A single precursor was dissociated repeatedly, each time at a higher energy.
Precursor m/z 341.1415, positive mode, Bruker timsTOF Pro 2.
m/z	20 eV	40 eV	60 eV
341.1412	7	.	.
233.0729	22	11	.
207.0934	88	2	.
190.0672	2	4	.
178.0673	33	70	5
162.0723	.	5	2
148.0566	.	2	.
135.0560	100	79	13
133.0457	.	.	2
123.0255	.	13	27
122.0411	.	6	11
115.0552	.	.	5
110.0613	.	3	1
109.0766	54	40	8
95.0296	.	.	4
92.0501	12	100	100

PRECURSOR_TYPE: [M+H]+. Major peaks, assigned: 233.0729 C12H10FN2O2+, 207.0934 C11H12FN2O+, 178.0673 C10H9FNO+. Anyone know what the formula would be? C18H17FN4O2. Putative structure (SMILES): O=C(NCCc1coc(-c2ccc(F)cc2)n1)NCc1ccccn1.
